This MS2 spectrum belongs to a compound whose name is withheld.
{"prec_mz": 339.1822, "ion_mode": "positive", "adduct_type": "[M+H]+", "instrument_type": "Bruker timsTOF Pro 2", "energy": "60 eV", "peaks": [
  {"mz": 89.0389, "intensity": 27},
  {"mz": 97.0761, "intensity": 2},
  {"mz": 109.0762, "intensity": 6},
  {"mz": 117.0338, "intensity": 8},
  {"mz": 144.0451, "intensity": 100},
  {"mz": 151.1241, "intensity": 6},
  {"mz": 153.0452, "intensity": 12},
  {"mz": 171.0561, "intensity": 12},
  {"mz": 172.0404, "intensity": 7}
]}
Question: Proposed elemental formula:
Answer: C19H22N4O2
Question: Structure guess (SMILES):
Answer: Cc1cc(C)n(CC(C)CNC(=O)c2cc3ccccc3c(=O)[nH]2)n1
